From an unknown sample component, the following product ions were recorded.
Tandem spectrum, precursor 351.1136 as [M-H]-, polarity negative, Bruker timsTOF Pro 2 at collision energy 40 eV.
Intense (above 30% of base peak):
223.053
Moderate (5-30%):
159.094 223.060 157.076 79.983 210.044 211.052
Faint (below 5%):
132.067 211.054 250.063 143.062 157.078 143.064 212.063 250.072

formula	C15H20N4O4S
smiles	COCCc1noc(CN2CCCc3ccc(S(N)(=O)=O)cc32)n1
